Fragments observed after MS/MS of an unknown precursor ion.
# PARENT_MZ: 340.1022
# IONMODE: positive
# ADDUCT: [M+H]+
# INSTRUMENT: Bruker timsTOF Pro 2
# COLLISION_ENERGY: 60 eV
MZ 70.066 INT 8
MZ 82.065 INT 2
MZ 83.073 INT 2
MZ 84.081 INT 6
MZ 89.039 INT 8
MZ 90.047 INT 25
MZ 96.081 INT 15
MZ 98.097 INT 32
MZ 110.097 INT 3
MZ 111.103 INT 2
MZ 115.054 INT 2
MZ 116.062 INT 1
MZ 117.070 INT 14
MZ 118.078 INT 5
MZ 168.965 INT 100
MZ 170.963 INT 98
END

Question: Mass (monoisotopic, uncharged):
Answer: 339.0946
Question: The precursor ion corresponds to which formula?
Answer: C15H23BrN3O+
Question: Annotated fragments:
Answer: 168.965 C7H6Br+, 117.070 C9H9+, 98.097 C6H12N+, 96.081 C6H10N+, 90.047 C7H6+, 89.039 C7H5+, 84.081 C5H10N+, 70.066 C4H8N+
Question: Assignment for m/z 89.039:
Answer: C7H5+
Question: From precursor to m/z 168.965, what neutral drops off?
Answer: C8H17N3O
Question: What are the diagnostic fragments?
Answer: 84.081 = tetrahydropyridinium (piperidine type)
Question: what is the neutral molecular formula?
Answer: C15H22BrN3O
Question: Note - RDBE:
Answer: 6
Question: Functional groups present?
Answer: tertiary amine, urea, benzene ring, piperidine, aryl bromide
Question: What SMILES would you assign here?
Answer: NC(=O)NC1CCN(CCCc2ccccc2Br)CC1
